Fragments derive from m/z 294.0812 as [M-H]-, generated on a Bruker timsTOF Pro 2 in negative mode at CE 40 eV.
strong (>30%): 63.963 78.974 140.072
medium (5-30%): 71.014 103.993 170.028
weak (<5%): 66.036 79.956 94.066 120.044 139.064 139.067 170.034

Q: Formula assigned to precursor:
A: C14H16NO4S-
Q: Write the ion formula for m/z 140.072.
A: C7H10NO2-
Q: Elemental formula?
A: C14H17NO4S
Q: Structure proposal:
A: O=S(=O)(Cc1ccccc1)NC1CC1C1CC1C(=O)O
Q: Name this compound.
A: (1RS,1'RS&,2RS,2'RS&)-2'-(phenylmethanesulfonamido)-[1,1'-bi(cyclopropane)]-2-carboxylic acid
